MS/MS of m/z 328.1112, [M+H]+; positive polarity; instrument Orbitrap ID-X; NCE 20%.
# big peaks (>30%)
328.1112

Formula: C17H17N3O2S
Smiles: COc1cc2c(cc1OC)CN(c1nc3cnccc3s1)CC2
